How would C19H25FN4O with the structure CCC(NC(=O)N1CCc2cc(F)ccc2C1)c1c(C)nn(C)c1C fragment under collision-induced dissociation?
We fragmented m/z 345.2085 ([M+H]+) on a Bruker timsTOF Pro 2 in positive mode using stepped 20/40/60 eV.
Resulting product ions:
151.1238;100
111.0921;68
345.2091;43
194.1296;32
178.0671;27
160.0565;15
123.0921;12
135.0608;9
109.0763;5
84.0446;4
235.1249;4
95.0727;3
